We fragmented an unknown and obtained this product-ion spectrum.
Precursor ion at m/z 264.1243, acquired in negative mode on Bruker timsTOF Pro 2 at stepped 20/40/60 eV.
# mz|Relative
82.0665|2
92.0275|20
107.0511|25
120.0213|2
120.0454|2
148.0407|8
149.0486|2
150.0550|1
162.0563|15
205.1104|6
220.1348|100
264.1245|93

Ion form [M-H]-; neutral M computed as 264.1243 + 1.0073 = 265.1316.
With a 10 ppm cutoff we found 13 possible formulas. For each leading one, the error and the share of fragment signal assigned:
C14H19NO4 +0.6 ppm, 70%
C9H20ClN5O2 +3.9 ppm, 30%
C8H20N5O3P +4.5 ppm, 38%
C7H16FN7O3 +6.5 ppm, 16%
Assigned: C14H19NO4; ppm error +0.6; rings + double bonds 6.
Taking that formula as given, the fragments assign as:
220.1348 C13H18NO2-, loss of carbon dioxide (CO2)
205.1104 C12H15NO2-, loss of C2H3O2
162.0563 C9H8NO2-, loss of C5H10O2
148.0407 C8H6NO2-, loss of C6H12O2
107.0511 C7H7O-, loss of C7H11NO3
92.0275 C6H4O-, loss of C8H14NO3
Fragment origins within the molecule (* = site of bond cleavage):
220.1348 *C(CC(C)C)NC(=O)c1ccc(OC)cc1
162.0563 *C(*)NC(=O)c1ccc(OC)cc1
148.0407 *NC(=O)c1ccc(OC)cc1
107.0511 *c1ccc(OC)cc1
Formula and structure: C14H19NO4; COc1ccc(C(=O)NC(CC(C)C)C(=O)O)cc1
Likely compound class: Amino acids, peptides, and analogues
